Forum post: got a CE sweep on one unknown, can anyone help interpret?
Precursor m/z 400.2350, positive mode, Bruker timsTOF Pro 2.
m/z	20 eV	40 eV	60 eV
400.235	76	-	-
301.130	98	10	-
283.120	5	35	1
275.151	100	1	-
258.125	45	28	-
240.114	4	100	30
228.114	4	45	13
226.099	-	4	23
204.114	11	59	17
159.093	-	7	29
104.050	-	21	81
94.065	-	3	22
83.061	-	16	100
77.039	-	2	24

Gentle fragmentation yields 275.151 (C14H19N4O2+) as the main ion, while stronger fragmentation makes 83.061 (C4H7N2+) the main ion.
Adduct: [M+H]+
Fragments: 301.130 C15H17N4O3+; 283.120 C15H15N4O2+; 275.151 C14H19N4O2+; 258.125 C14H16N3O2+; 240.114 C14H14N3O+; 228.114 C13H14N3O+; 226.099 C13H12N3O+; 204.114 C11H14N3O+
Formula: C21H29N5O3
Smiles: Cc1c(NC(=O)CCNC(=O)NC2CCCCC2)c(=O)n(-c2ccccc2)n1C
